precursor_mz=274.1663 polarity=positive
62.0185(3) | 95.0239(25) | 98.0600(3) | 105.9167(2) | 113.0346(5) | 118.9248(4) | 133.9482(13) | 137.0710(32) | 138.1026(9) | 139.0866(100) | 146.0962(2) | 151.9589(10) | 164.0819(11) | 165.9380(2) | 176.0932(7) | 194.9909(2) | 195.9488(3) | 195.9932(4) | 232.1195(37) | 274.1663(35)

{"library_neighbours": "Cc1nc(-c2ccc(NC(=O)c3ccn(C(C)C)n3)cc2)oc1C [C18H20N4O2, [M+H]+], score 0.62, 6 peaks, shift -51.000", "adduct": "[M+H]+", "neutral_mass": "273.1590", "candidate_formulas": "C14H19N5O (+0.2 ppm), C6H21ClFN9 (-0.8 ppm), C14H27NS2 (+1.9 ppm), C11H20FN5O2 (-4.0 ppm); 5 CHNOPSFCl formulas within 5 ppm", "formula": "C14H19N5O", "fragments": "232.1195 C11H14N5O+, 164.0819 C8H10N3O+, 139.0866 C7H11N2O+, 137.0710 C7H9N2O+, 95.0239 C4H3N2O+", "rdbe": "8", "smiles": "CCc1cc(NC(=O)c2ccnn2C(C)C)nc(C)n1", "instrument": "Orbitrap ID-X", "collision_energy": "30% (normalized)"}
